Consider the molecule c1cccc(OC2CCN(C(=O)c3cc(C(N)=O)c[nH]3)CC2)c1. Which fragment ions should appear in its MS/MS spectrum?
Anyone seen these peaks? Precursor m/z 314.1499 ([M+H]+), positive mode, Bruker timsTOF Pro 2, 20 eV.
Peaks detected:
mz,intensity
178.123,999
84.080,176
137.033,80
137.037,55
220.109,47
220.115,45
178.063,39
125.105,36
314.150,26
197.062,23
Collision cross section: 174.4
